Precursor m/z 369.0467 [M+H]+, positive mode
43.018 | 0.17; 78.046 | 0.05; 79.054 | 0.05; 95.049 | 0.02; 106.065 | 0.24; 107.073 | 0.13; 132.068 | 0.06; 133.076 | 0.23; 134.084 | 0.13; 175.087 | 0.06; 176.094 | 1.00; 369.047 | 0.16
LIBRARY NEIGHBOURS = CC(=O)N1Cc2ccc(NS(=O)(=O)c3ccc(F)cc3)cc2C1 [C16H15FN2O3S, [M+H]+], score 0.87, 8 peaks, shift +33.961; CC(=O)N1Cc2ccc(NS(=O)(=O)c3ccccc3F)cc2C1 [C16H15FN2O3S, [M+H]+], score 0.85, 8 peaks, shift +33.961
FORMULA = C16H14ClFN2O3S
GROUPS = amide, aniline nitrogen, sulfonamide, benzene ring, aryl fluoride, aryl chloride
SMILES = CC(=O)N1Cc2ccc(NS(=O)(=O)c3cc(F)cc(Cl)c3)cc2C1
INSTRUMENT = Orbitrap ID-X, MSn scans merged into one pseudo-MS2
COLLISION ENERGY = NCE 20/40/45/60 merged
